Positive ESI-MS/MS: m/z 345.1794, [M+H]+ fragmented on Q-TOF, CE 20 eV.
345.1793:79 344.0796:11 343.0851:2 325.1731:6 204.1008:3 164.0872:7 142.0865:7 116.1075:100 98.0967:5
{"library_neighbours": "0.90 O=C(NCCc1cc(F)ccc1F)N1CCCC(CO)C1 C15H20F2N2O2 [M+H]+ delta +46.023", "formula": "C17H23F3N2O2", "fragments": "325.1731 C17H23F2N2O2+; 164.0872 C10H11FN+; 142.0865 C7H12NO2+; 116.1075 C6H14NO+; 98.0967 C6H12N+", "rdbe": "6", "smiles": "c1cccc(CC(C)NC(=O)N2CCCC(CO)C2)c1C(F)(F)F"}
